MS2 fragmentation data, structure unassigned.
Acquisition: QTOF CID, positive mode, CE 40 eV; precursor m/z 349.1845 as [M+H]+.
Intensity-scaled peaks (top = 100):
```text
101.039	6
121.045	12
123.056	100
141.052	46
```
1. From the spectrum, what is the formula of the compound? C18H22F2N4O
2. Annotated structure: Cc1c(C(=O)N2CCN(C(C)c3ccc(F)cc3F)CC2)cnn1C
